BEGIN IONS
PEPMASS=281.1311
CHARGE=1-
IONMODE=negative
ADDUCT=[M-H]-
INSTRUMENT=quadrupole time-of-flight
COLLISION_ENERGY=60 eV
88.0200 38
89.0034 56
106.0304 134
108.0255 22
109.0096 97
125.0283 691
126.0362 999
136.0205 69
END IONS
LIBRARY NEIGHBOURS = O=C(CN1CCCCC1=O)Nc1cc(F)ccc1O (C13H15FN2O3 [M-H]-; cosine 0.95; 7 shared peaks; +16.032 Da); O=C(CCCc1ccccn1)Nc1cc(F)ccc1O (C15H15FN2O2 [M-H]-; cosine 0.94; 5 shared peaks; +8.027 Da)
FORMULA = C14H19FN2O3
FRAGMENTS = 136.0205 C7H3FNO-, 126.0362 C6H5FNO-, 125.0283 C6H4FNO-, 109.0096 C6H2FO-, 89.0034 C6HO-
SMILES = CC(C)CCC(=O)NCC(=O)Nc1cc(F)ccc1O
NAME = N-{[(5-fluoro-2-hydroxyphenyl)carbamoyl]methyl}-4-methylpentanamide
